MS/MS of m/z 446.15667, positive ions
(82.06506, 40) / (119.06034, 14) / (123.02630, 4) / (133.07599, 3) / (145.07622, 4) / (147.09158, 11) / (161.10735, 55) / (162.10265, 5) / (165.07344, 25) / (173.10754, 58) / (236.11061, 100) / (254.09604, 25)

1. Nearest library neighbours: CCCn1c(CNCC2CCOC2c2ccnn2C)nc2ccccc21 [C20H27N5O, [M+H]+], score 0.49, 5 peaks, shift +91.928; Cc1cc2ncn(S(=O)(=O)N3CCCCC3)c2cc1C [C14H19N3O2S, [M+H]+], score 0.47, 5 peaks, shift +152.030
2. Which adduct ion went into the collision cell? [M+H]+
3. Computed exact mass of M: 445.1494
4. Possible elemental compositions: C22H27N3O3S2 (0.0 ppm), C21H23N3O8 (+2.0 ppm), C11H21F6N7O5 (-3.2 ppm); 106 CHNOPSFCl formulas within 5 ppm
5. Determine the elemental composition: C22H27N3O3S2
6. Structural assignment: CC(C)Sc1ccc(CC(=O)NCCN2c3ccccc3N(C3CC3)S2(=O)=O)cc1
7. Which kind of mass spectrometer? Orbitrap ID-X
8. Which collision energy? NCE 30%
